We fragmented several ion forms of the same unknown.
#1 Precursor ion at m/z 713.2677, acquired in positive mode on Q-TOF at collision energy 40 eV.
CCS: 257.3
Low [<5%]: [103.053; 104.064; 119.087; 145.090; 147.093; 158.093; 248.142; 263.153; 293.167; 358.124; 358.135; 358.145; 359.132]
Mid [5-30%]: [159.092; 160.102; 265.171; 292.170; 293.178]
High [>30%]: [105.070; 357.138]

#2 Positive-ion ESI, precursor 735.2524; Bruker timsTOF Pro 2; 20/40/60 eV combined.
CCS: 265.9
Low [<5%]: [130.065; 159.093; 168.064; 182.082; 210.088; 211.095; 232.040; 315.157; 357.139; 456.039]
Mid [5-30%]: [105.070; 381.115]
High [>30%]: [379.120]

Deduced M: 356.1302 from 713.2677 as [2M+H]+; 356.1316 from 735.2524 as [2M+Na]+.
Q: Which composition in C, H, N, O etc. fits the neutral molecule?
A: C18H20N4O2S
Q: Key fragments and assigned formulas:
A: from the [2M+H]+ precursor, 105.070 C8H9+
Q: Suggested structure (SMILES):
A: Cc1ccc(CS(=O)(=O)Cc2nnnn2-c2c(C)cccc2C)cc1
